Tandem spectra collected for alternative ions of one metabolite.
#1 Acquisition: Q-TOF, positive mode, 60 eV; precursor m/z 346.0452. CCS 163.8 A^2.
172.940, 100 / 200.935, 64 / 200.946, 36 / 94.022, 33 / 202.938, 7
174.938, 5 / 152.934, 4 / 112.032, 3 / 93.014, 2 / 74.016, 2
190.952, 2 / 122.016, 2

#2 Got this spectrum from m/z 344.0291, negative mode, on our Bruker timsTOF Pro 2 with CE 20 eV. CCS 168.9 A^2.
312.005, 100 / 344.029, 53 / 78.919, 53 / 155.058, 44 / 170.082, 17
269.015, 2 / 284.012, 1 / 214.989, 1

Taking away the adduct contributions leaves 345.0379 from 346.0452 as [M+H]+; 345.0364 from 344.0291 as [M-H]-.
{"formula": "C14H17BrFNO3", "fragments": "from the [M-H]- precursor, 312.005 C13H12BrFNO2-, 170.082 C8H12NO3-, 155.058 C7H9NO3-, 78.919 Br-", "smiles": "CCC(C)C(NC(=O)c1ccc(F)cc1Br)C(=O)OC"}
